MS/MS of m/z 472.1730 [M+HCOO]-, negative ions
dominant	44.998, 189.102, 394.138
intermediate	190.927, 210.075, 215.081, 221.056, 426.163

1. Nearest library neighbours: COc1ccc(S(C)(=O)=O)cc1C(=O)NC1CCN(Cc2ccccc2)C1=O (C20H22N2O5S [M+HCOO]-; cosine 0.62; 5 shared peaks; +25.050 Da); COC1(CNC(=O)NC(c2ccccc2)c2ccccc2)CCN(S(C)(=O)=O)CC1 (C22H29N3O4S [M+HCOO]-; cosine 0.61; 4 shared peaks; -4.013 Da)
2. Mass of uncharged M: 427.1743
3. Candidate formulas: C21H31FNO3PS (+0.4 ppm), C20H25ClF3N5 (-0.6 ppm), C22H25N3O6 (+1.1 ppm), C19H32ClF2NO3S (-2.7 ppm), C17H25F4N3O5 (+4.1 ppm); 74 CHNOPSFCl formulas within 5 ppm
4. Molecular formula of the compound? C22H25N3O6
5. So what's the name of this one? methyl 4,5-dimethoxy-2-({[2-(5-methoxy-1H-indol-3-yl)ethyl]carbamoyl}amino)benzoate
6. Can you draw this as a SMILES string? N(CCc1c[nH]c2ccc(OC)cc12)C(=O)Nc1cc(OC)c(OC)cc1C(=O)OC
7. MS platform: Orbitrap ID-X
8. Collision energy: 20% (normalized)
